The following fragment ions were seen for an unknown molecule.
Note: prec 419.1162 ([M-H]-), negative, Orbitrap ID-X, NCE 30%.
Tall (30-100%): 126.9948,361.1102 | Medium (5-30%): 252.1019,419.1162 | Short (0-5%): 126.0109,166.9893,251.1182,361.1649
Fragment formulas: 361.1102 C22H18ClN2O-, 252.1019 C16H14NO2-, 126.9948 C6H4ClO-
Deduce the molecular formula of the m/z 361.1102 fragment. C22H18ClN2O-
Q: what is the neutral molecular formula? C24H21ClN2O3
RDBE: 15
Please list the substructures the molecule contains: amide, benzene ring, aryl chloride
Assigned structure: O=C(COc1ccc(Cl)cc1)Nc1ccc2c(c1)N(C(=O)c1ccccc1)CCC2
